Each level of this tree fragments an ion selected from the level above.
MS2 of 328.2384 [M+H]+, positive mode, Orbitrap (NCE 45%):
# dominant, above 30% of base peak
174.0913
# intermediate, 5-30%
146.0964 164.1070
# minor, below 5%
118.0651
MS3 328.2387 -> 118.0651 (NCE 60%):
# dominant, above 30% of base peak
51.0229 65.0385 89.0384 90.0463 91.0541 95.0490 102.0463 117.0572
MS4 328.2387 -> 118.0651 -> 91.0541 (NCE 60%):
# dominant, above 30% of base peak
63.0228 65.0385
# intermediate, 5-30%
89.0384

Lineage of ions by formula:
C20H30N3O+ -(C12H22N2O)-> C8H8N+ -(CHN)-> C7H7+
- what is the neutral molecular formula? C20H29N3O
- Which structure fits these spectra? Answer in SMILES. c1ccc(C(=O)N2CCCC(C3CCNC3)C2)cc1N1CCCC1
